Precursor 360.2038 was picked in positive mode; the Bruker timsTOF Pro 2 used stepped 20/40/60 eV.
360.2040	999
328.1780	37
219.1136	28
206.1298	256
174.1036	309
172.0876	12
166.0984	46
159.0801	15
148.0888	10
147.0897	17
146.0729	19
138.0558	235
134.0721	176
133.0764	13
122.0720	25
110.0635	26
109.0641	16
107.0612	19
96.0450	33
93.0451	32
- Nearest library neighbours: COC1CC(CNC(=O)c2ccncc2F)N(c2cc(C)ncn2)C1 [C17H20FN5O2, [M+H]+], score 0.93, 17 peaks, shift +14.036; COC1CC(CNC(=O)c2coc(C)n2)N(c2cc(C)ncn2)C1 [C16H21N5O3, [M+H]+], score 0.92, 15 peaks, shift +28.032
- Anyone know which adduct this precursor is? [M+H]+
- Neutral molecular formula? C18H25N5O3
- Connectivity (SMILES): CCc1nc(C(=O)NCC2CC(OC)CN2c2cc(C)ncn2)c(C)o1
